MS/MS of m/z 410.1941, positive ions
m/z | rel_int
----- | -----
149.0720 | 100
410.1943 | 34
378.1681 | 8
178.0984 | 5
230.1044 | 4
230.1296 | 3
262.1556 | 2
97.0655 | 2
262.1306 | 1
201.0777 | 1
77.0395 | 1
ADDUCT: [M+H]+
CANDIDATE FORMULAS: C20H23N7O3 (+1.4 ppm), C12H27F4N7O2S (-3.6 ppm), C15H31F4N3OS2 (+5.8 ppm), C17H32F5NS2 (-6.9 ppm); 99 CHNOPSFCl formulas within 10 ppm
FORMULA: C20H23N7O3
SMILES: COC1(c2nc(-c3cnccn3)no2)CCN(C(=O)c2[nH]nc3c2CCCC3)CC1
NAME: 3-{4-methoxy-4-[3-(pyrazin-2-yl)-1,2,4-oxadiazol-5-yl]piperidine-1-carbonyl}-4,5,6,7-tetrahydro-2H-indazole
INSTRUMENT: Bruker timsTOF Pro 2
COLLISION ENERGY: stepped 20/40/60 eV
CCS: 192.8
